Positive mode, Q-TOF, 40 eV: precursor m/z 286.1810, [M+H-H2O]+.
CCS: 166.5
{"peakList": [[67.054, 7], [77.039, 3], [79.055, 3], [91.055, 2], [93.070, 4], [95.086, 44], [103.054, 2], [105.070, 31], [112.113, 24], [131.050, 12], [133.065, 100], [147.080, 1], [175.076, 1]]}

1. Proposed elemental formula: C18H25NO3
2. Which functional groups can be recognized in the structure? amide; alcohol; benzene ring
3. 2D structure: O=C(CC1CCOc2ccccc21)NCC1(O)CCCCC1
